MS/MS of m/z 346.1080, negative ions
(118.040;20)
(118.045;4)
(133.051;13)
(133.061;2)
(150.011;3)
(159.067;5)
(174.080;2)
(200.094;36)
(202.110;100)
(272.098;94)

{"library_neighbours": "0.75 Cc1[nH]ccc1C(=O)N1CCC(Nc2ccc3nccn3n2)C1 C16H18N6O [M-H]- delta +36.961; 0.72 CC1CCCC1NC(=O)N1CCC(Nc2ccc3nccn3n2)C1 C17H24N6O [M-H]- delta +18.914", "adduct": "[M+HCOO]-", "formula": "C13H15N7S", "fragments": "202.110 C10H12N5-; 200.094 C10H10N5-; 159.067 C8H7N4-; 133.051 C6H5N4-; 118.040 C6H4N3-", "smiles": "c1cn2nc(NC3CCN(Cc4csnn4)C3)ccc2n1", "instrument": "Bruker timsTOF Pro 2", "collision_energy": "stepped 20/40/60 eV", "ccs": "180.1"}
